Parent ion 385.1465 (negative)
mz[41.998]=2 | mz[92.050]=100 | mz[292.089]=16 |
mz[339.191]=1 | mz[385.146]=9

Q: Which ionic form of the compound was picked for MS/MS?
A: [M-H]-
Q: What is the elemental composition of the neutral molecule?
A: C23H19FN4O
Q: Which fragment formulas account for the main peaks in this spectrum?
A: 92.050 C6H6N-
Q: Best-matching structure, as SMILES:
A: O=C(Cc1cccnc1)NCc1cn(-c2ccccc2)nc1-c1ccc(F)cc1
Q: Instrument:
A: Orbitrap ID-X
Q: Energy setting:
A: NCE 20/60 merged
